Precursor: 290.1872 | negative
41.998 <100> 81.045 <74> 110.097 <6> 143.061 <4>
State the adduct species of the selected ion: [M-H]-
Elemental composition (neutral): C16H25N3O2
Determine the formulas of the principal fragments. 143.061 C9H7N2-; 81.045 C4H5N2-; 41.998 CNO-
Structural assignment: CCC(CC)n1nc(C)cc1C(=O)NC1C=CC(CO)C1
Which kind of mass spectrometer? Orbitrap ID-X
Collision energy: NCE 60
